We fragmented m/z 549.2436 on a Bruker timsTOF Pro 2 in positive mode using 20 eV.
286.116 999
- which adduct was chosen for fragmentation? [2M+Na]+
- Candidate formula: C13H17N3O3
- Unsaturation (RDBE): 7
